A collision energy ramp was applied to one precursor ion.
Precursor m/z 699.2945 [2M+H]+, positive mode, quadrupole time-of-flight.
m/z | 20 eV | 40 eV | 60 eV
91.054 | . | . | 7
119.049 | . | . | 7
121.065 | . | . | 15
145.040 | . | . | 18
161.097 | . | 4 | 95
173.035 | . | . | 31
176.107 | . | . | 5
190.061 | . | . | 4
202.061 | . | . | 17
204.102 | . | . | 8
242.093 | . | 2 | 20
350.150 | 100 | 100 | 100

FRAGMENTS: 350.150 C20H20N3O3+, 242.093 C13H12N3O2+, 202.061 C10H8N3O2+, 173.035 C9H5N2O2+, 161.097 C11H13O+, 145.040 C8H5N2O+, 121.065 C8H9O+
FORMULA: C20H19N3O3
SMILES: COc1ccccc1C1CCN(C(=O)c2cc(-c3ccccn3)no2)C1
